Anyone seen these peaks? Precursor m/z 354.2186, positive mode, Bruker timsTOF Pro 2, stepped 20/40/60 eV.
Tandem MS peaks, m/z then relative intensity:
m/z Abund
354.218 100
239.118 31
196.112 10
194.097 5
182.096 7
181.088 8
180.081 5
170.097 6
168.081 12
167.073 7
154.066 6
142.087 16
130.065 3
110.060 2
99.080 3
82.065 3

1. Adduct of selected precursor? [M+H]+
2. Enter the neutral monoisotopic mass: 353.2103
3. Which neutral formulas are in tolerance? C21H27N3O2 (+2.8 ppm), C11H25F2N9O2 (+4.0 ppm), C16H25F2N7 (-7.4 ppm), C11H31N9S2 (-8.7 ppm), C15H32FN3O3S (-10.0 ppm); 31 CHNOPSFCl formulas within 10 ppm
4. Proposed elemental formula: C21H27N3O2
5. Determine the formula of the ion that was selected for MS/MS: C21H28N3O2+
6. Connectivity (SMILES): COCC1CCN(C(=O)N2CCC(c3ccnc4ccccc34)CC2)C1
